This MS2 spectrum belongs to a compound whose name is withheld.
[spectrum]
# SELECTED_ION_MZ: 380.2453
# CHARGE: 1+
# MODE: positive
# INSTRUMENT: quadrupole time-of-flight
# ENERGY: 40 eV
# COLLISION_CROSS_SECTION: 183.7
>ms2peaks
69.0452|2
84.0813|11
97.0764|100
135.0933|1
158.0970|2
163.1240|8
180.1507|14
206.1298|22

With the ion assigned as [M+H]+, the free molecule has mass 380.2453 - 1.0073 = 379.2380.
Formula: C22H29N5O, +2.1 ppm, RDBE 11 (one of 25 candidates at 10 ppm).
MS2 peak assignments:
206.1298 C11H16N3O+, loss of C11H14N2
180.1507 C10H18N3+, loss of C12H12N2O
163.1240 C10H15N2+, loss of C12H15N3O
97.0764 C5H9N2+, loss of C17H21N3O
84.0813 C5H10N+, loss of C17H20N4O; tetrahydropyridinium (piperidine type)
Assign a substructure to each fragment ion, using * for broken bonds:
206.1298 *C(=O)N1CCCCC1c1nccn1CC
180.1507 *N1CCCCC1c1nccn1CC
163.1240 *CCCCC(*)c1nccn1CC
97.0764 *c1nccn1CC
Output: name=2-(1-ethyl-1H-imidazol-2-yl)-N-[2-(4-methyl-1H-indol-3-yl)ethyl]piperidine-1-carboxamide; formula=C22H29N5O; smiles=CCn1ccnc1C1CCCCN1C(=O)NCCc1c[nH]c2cccc(C)c12
